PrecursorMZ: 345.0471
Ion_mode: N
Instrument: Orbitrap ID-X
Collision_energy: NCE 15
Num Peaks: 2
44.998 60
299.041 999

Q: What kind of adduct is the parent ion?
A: [M+HCOO]-
Q: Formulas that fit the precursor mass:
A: C10H12ClF3N2O3 (+0.1 ppm), C16H13ClN2S (+0.3 ppm), C12H16Cl2F2O2 (-2.1 ppm), C14H15ClFO2P (+2.2 ppm); 30 CHNOPSFCl formulas within 5 ppm
Q: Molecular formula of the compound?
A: C16H13ClN2S
Q: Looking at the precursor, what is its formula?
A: C17H14ClN2O2S-
Q: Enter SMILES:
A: NC(=S)c1cn(Cc2ccc(Cl)cc2)c2ccccc12
